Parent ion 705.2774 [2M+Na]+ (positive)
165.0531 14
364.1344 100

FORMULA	C17H21F2NO4
FRAGMENTS	165.0531 C7H10NaO3+
SMILES	CC(C)(CC(=O)O)CC(=O)N1CCCc2cc(OC(F)F)ccc21
NAME	5-[6-(difluoromethoxy)-1,2,3,4-tetrahydroquinolin-1-yl]-3,3-dimethyl-5-oxopentanoic acid
INSTRUMENT	Bruker timsTOF Pro 2
COLLISION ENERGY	40 eV
CCS	256.8
